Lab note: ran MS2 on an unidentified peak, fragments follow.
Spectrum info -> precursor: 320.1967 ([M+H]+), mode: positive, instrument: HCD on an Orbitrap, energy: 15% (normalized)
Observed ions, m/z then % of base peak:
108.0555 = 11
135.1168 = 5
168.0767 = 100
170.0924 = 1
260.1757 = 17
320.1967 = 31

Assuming [M+H]+, what neutral mass results? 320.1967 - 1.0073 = 319.1894 Da.
9 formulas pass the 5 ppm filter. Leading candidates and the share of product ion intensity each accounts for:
C17H25N3O3 -0.5 ppm, 100%
C11H26N7O2P +2.7 ppm, 100%
C10H22FN9O2 +4.3 ppm, 100%
Result: C17H25N3O3 (-0.5 ppm, RDBE 7). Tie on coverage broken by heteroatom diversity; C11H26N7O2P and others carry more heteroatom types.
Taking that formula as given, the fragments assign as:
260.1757 C15H22N3O+, loss of C2H4O2
168.0767 C7H10N3O2+, loss of C10H16O
135.1168 C10H15+, loss of C7H11N3O3
108.0555 C5H6N3+, loss of C12H20O3
Candidate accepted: COC(=O)C1c2cn[nH]c2CN1C(=O)CCC1CCCCCC1, C17H25N3O3.
